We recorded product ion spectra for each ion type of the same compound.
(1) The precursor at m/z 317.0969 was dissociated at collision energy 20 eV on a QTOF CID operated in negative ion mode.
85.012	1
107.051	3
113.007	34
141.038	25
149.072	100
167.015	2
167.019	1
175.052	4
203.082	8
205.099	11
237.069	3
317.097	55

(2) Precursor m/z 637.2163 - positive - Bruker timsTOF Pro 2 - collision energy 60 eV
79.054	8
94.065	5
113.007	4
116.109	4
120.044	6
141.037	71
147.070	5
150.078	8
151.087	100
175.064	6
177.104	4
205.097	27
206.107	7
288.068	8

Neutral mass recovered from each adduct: 318.1042 from 317.0969 as [M-H]-, 318.1045 from 637.2163 as [2M+H]+.
1. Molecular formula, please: C16H18N2O3S
2. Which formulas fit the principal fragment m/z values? from the [M-H]- precursor, 205.099 C11H13N2O2-; 203.082 C11H11N2O2-; 149.072 C8H9N2O-; 141.038 C7H9OS-; 113.007 C5H5OS-
3. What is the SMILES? CNC(=O)c1cccc(NC(=O)C(C)Sc2ccoc2C)c1
